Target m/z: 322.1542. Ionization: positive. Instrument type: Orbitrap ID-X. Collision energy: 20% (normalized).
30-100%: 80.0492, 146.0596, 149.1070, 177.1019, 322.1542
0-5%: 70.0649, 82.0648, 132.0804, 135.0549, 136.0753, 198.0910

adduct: [M+H]+
formula: C19H19N3O2
fragments: 198.0910 C13H12NO+; 177.1019 C10H13N2O+; 149.1070 C9H13N2+; 146.0596 C9H8NO+; 80.0492 C5H6N+
diagnostic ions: 70.0649 = pyrrolinium (proline/pyrrolidine immonium)
smiles: O=C(Cn1cccc1)N1CCC(Oc2ccc3ccccc3n2)C1
